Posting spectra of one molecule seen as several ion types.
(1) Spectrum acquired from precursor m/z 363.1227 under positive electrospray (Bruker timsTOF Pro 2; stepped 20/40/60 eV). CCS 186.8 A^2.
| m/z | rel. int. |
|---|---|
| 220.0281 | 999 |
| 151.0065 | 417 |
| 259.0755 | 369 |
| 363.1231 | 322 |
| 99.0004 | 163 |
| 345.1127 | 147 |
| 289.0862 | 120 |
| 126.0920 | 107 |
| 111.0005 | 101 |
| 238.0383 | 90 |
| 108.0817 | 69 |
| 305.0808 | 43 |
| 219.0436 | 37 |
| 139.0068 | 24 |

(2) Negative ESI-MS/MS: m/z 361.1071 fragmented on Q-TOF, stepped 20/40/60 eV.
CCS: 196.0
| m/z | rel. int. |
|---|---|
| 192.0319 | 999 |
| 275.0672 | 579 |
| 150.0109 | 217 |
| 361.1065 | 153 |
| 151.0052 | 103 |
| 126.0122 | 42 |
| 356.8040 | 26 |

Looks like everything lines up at 362.1154 from 363.1227 as [M+H]+, 362.1144 from 361.1071 as [M-H]- neutral.
- Composition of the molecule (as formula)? C17H19ClN4O3
- Which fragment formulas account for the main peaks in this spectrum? from the [M+H]+ precursor, 345.1127 C17H18ClN4O2+, 289.0862 C14H14ClN4O+, 259.0755 C13H12ClN4+, 220.0281 C10H7ClN3O+, 126.0920 C7H12NO+
- Suggested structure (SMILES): Cc1nc(C(=O)N(CC(C)C(=O)O)C2CC2)nn1-c1ccc(Cl)cc1
- Which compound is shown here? 3-{1-[1-(4-chlorophenyl)-5-methyl-1H-1,2,4-triazol-3-yl]-N-cyclopropylformamido}-2-methylpropanoic acid
